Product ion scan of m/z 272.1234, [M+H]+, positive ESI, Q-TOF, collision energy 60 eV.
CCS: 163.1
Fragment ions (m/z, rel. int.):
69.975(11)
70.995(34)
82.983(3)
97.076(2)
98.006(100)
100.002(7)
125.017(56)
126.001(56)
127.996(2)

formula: C12H18FN3OS
groups: amide; tertiary amine; piperazine
smiles: Cc1cc(C(=O)N2CCN(CCCF)CC2)ns1
